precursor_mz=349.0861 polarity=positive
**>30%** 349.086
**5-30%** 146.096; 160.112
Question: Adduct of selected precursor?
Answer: [M+H]+
Question: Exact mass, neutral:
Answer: 348.0796
Question: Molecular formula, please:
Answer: C18H18Cl2N2O
Question: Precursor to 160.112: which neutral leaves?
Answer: C7H5Cl2NO
Question: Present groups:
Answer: amide, tertiary amine, benzene ring, aryl chloride
Question: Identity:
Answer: BPR1M97
Question: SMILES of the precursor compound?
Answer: CN1CCc2ccccc2C1CNC(=O)c1ccc(Cl)c(Cl)c1
Question: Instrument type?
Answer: Orbitrap ID-X
Question: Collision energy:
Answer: NCE 20%
